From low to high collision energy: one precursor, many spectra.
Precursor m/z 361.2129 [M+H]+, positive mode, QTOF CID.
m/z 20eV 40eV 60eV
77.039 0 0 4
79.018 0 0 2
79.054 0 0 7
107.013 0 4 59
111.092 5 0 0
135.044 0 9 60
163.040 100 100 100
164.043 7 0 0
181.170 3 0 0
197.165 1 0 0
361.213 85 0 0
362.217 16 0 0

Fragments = 163.040 C9H7O3+; 135.044 C8H7O2+; 107.013 C6H3O2+
Formula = C20H28N2O4
Smiles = CC(C)C(C)NC(=O)C1CCN(C(=O)c2ccc3c(c2)OCCO3)CC1
